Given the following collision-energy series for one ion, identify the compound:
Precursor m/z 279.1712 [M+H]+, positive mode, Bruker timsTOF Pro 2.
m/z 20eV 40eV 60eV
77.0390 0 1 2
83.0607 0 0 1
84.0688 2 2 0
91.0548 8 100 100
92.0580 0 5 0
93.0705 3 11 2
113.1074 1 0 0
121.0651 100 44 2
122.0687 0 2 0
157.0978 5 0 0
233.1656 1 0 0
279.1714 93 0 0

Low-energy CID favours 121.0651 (C8H9O+), whereas high-energy CID favours 91.0548 (C7H7+).
1. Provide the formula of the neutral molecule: C15H22N2O3
2. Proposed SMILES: COc1ccccc1CN1CCN(C(C)C(=O)O)CC1
